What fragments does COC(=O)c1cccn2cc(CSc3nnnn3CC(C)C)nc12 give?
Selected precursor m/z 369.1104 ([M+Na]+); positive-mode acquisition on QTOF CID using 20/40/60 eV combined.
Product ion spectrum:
212.0563 4
229.0053 10 C9H6N2NaO2S+
243.0203 89 C10H8N2NaO2S+
244.0282 100 C10H6N5OS+
341.1047 24
369.1106 54 C15H18N6NaO2S+
